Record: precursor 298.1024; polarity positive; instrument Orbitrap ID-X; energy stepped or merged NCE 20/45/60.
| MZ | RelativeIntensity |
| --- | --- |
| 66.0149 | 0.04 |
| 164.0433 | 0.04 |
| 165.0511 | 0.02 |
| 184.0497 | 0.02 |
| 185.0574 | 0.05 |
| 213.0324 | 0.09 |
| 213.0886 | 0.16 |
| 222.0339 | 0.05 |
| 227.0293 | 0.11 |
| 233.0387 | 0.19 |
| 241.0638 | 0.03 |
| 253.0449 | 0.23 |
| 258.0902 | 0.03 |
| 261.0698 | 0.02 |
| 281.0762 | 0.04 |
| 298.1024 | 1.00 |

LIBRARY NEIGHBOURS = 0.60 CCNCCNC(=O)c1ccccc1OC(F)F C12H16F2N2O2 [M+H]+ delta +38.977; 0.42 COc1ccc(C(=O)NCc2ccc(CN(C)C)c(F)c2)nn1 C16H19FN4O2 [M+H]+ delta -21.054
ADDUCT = [M+H]+
CANDIDATE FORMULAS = C13H13F6N (-0.3 ppm), C8H11F4N7O (-3.4 ppm), C18H13F2NO (-4.7 ppm); 17 CHNOPSFCl formulas within 5 ppm
FORMULA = C13H13F6N
FRAGMENTS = 281.0762 C13H11F6+; 253.0449 C11H7F6+; 233.0387 C11H6F5+; 227.0293 C9H5F6+; 222.0339 C9H5F5N+; 213.0886 C12H12F3+; 213.0324 C11H5F4+; 185.0574 C10H8F3+
SMILES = C(F)(F)(F)c1cc(C2CCCCN2)cc(C(F)(F)F)c1
